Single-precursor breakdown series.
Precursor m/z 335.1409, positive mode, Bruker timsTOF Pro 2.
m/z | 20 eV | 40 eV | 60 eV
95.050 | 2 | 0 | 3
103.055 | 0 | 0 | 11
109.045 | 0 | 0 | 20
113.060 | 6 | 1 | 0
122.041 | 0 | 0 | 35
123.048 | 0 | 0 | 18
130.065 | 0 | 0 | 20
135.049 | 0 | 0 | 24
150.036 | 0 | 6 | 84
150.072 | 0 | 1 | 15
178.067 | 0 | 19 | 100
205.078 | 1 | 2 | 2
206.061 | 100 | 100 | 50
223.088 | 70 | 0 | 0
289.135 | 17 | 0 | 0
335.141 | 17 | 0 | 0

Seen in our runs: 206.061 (C11H9FNO2+) tops the low-energy scan, 178.067 (C10H9FNO+) tops the high-energy scan.
adduct: [M+H]+
fragments: 289.135 C16H18FN2O2+; 223.088 C11H12FN2O2+; 206.061 C11H9FNO2+; 178.067 C10H9FNO+; 150.072 C9H9FN+; 150.036 C8H5FNO+; 135.049 C8H6FN+; 130.065 C9H8N+
formula: C17H19FN2O4
smiles: C(=O)(NC(C)(C(=O)O)C1CC1)c1cc(N2CCCC2=O)ccc1F
